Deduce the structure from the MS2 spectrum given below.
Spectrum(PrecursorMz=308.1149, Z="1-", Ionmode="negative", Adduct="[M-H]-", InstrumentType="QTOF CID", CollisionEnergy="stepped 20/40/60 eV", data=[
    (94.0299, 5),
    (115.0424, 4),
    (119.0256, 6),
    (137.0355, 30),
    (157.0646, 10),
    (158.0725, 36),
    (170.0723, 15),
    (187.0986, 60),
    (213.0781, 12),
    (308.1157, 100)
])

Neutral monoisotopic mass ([M-H]-): 308.1149 + 1.0073 = 309.1222 Da
Taking C16H15N5O2 from the 28 candidates at 10 ppm (-1.3 ppm error, RDBE 12).
Assigned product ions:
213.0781 C11H9N4O-, loss of C5H5NO
187.0986 C10H11N4-, loss of C6H3NO2
170.0723 C10H8N3-, loss of C6H6N2O2
158.0725 C9H8N3-, loss of C7H6N2O2
137.0355 C6H5N2O2-, loss of C10H9N3
Rough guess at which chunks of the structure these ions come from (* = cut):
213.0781 *C(=O)NCCc1nc(-c2ccccc2)n[nH]1
187.0986 *NCCc1nc(-c2ccccc2)n[nH]1
170.0723 *CCc1nc(-c2ccccc2)n[nH]1
158.0725 *Cc1nc(-c2ccccc2)n[nH]1
So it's O=C(NCCc1nc(-c2ccccc2)n[nH]1)c1ncccc1O, which fits C16H15N5O2.
